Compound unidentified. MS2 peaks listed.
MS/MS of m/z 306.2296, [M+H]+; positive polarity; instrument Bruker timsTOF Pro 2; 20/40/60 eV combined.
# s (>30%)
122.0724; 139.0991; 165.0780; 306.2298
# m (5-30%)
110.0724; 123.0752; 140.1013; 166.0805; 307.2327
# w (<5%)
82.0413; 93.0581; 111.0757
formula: C16H27N5O
smiles: CC(C)CC1(CNC(=O)NCc2nnc3n2CCC3)CCC1
name: 3-{[1-(2-methylpropyl)cyclobutyl]methyl}-1-({5H,6H,7H-pyrrolo[2,1-c][1,2,4]triazol-3-yl}methyl)urea
